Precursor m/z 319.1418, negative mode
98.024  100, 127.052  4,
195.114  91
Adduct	[M-H]-
Formula	C15H20N4O4
Precursor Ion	C15H19N4O4-
Fragments	195.114 C10H15N2O2-; 127.052 C5H7N2O2-; 98.024 C4H4NO2-
Rdbe	8
Smiles	n1c(NC(=O)C2CC(=O)N(C3CCCC3)C2)ccn1CC(=O)O
Name	2-[3-(1-cyclopentyl-5-oxopyrrolidine-3-amido)-1H-pyrazol-1-yl]acetic acid
Instrument	Bruker timsTOF Pro 2
Collision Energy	40 eV
Ccs	173.8
